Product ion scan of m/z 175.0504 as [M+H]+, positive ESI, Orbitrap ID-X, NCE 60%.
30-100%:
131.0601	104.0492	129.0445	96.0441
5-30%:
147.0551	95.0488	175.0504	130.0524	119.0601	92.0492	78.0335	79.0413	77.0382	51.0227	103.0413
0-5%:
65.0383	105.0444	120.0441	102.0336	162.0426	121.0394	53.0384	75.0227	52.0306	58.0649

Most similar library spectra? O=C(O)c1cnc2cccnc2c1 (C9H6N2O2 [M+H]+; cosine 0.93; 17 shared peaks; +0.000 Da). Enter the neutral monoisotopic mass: 174.0429. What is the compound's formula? C9H6N2O2. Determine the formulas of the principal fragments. 147.0551 C8H7N2O+; 131.0601 C8H7N2+; 129.0445 C8H5N2+. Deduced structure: O=C(O)c1cnc2cnccc2c1. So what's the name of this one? 1,7-NAPHTHYRIDINE-3-CARBOXYLIC ACID.
